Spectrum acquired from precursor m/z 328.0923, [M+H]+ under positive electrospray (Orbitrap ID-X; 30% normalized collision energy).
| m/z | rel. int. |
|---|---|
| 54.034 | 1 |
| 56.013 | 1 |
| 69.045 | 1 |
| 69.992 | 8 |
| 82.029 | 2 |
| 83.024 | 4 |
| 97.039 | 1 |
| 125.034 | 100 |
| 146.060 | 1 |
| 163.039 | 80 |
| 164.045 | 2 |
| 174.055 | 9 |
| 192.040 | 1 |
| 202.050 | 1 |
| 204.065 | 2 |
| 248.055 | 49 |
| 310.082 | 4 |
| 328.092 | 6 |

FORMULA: C16H13N3O5
GROUPS: amide, benzene ring
SMILES: Cc1cc(NC(=O)c2cc(-c3ccc4c(c3)OCCO4)on2)no1
